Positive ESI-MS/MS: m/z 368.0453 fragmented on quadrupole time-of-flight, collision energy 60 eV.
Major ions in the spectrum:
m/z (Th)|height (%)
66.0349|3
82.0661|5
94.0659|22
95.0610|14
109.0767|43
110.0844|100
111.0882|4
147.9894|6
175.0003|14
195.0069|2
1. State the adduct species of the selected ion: [M+H]+
2. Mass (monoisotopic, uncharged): 367.0369
3. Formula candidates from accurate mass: C13H13ClF3N3O2S (+3.0 ppm), C21H6FN3O3 (-3.5 ppm), C12H2F5N9 (+7.3 ppm), C13H19Cl2N3OS2 (+9.2 ppm); 148 CHNOPSFCl formulas within 10 ppm
4. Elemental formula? C13H13ClF3N3O2S
5. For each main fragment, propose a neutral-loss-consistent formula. 110.0844 C6H10N2+
6. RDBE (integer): 7
7. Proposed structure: FC(F)(F)c1cc(Cl)ccc1NS(=O)(=O)c1c(C)nn(C)c1C
8. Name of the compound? N-[4-chloro-2-(trifluoromethyl)phenyl]-1,3,5-trimethyl-1H-pyrazole-4-sulfonamide
